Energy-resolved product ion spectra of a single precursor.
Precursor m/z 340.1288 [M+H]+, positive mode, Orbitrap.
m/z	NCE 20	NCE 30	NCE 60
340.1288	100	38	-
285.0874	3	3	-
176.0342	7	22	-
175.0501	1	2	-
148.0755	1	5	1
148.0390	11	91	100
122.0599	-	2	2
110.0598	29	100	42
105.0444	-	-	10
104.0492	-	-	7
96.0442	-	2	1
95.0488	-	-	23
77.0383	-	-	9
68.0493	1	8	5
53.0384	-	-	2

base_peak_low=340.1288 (C18H18N3O4+); base_peak_high=148.0390 (C8H6NO2+)
Major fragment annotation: 176.0342 C9H6NO3+; 148.0390 C8H6NO2+; 110.0598 C6H8NO+
Molecular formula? C18H17N3O4
Assigned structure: Cc1cc(OC2CN(C(=O)Cn3c(=O)oc4ccccc43)C2)ccn1
